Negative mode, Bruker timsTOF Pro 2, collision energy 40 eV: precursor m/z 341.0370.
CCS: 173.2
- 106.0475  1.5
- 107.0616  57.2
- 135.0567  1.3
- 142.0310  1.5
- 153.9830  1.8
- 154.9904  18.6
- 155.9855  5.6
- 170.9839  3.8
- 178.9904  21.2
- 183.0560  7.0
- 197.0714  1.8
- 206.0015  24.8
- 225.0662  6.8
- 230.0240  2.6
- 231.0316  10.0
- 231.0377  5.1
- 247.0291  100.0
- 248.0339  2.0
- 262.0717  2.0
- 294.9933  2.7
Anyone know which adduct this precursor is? [M-H]-. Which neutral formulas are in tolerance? C14H15ClN2O4S (+0.5 ppm), C15H10F4N2OS (-2.1 ppm), C8H16F2O10S (+3.1 ppm); 128 CHNOPSFCl formulas within 10 ppm. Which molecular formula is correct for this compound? C14H15ClN2O4S. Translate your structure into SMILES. COc1cc(S(=O)(=O)Nc2cccc(C)n2)c(OC)cc1Cl. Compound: 4-chloro-2,5-dimethoxy-N-(6-methylpyridin-2-yl)benzene-1-sulfonamide.
